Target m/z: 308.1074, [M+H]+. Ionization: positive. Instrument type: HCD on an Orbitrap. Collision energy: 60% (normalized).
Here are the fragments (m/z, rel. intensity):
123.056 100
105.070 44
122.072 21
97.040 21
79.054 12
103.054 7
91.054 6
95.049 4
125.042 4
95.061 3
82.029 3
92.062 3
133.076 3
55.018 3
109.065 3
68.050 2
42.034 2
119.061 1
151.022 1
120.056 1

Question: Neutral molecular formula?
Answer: C14H17N3O3S
Question: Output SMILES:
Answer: Cc1ccc(C)c(S(=O)(=O)NCCn2ncccc2=O)c1
